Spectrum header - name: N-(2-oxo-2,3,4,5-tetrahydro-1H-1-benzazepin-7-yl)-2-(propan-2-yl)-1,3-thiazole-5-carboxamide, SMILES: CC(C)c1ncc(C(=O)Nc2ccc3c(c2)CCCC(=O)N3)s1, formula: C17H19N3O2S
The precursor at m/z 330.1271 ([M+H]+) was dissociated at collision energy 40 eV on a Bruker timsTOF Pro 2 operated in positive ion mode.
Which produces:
    86.007 11%
    112.022 21%
    113.030 91%
    126.038 25%
    128.053 100%
    154.033 27%
    176.095 10%
    330.128 23%
